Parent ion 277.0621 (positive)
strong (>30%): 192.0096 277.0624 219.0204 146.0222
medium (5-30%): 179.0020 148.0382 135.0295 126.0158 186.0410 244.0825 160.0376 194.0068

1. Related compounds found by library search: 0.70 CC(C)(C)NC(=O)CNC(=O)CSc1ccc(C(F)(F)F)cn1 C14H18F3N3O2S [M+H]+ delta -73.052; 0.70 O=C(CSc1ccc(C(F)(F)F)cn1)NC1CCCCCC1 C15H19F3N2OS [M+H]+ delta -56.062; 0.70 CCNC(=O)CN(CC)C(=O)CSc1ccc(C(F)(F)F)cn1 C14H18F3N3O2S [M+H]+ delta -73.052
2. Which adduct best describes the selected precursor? [M+H-H2O]+
3. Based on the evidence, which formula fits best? C11H13F3N2O2S
4. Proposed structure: CC(CO)NC(=O)CSc1ccc(C(F)(F)F)cn1
5. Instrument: Bruker timsTOF Pro 2
6. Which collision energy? stepped 20/40/60 eV
7. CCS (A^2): 153.9
